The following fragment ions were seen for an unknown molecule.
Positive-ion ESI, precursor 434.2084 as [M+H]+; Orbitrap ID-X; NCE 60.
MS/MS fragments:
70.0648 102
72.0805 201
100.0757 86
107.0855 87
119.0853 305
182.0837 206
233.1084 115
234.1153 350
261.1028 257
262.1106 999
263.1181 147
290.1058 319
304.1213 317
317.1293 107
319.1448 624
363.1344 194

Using [M+H]+, the arithmetic 434.2084 - 1.0073 gives 433.2011 Da for M.
Mass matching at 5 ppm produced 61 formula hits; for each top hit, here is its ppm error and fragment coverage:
C18H27N9O2S +0.6 ppm, 80%
C19H32ClF4NO3 +1.0 ppm, 72%
C18H32F4NO4P +1.4 ppm, 84%
C25H27N3O4 +2.2 ppm, 100%
C15H25F2N9O4 +3.2 ppm, 63%
Peak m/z 182.0837 is consistent with C12H10N2+, a subformula of C25H27N3O4 but not of C18H32F4NO4P.
C25H27N3O4 explains the most fragment signal, so it is taken as the formula (+2.2 ppm, 14 rings plus double bonds).
Sub-formulas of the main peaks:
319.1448 C20H19N2O2+, loss of C5H9NO2
304.1213 C19H16N2O2+, loss of C6H12NO2
290.1058 C18H14N2O2+, loss of C7H14NO2
262.1106 C17H14N2O+, loss of C8H14NO3
234.1153 C16H14N2+, loss of C9H14NO4
The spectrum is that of Belotecan, C25H27N3O4, SMILES CCC1(O)C(=O)OCc2c1cc1n(c2=O)Cc2c-1nc1ccccc1c2CCNC(C)C.
